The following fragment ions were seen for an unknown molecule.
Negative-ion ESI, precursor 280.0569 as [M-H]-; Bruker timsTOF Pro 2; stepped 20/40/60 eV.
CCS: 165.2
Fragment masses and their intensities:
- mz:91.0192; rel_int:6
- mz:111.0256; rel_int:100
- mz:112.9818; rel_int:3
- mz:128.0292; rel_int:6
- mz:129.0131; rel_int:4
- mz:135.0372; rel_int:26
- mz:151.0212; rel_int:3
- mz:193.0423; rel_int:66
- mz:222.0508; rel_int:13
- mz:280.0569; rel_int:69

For [M-H]- the neutral molecule weighs 280.0569 + 1.0073 = 281.0642.
Taking C12H12FN3O2S from the 38 candidates at 10 ppm (+2.7 ppm error, RDBE 8).
Consistent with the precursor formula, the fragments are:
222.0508 C10H9FN3S-, loss of C2H2O2
128.0292 C4H6N3S-, loss of C8H5FO2
111.0256 C6H4FO-, loss of C6H7N3OS
91.0192 C6H3O-, loss of C6H8FN3OS
Fragment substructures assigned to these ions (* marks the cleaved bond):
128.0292 *Nc1nnc(CC)s1
111.0256 *Oc1ccc(F)cc1
91.0192 *Oc1ccc(*)cc1
Conclusion: N-(5-ethyl-1,3,4-thiadiazol-2-yl)-2-(4-fluorophenoxy)acetamide, C12H12FN3O2S, CCc1nnc(NC(=O)COc2ccc(F)cc2)s1.
